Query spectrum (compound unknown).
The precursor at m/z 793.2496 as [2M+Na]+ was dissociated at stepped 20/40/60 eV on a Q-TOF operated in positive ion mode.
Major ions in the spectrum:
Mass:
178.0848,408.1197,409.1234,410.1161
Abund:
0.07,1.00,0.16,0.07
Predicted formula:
C18H24ClNO6
Top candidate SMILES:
CCOc1c(Cl)cc(C(=O)N(CCC(=O)O)C2CCOCC2)cc1OC
